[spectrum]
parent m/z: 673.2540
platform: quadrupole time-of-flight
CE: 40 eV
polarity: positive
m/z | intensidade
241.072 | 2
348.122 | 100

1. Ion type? [2M+Na]+
2. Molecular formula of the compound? C19H19NO4
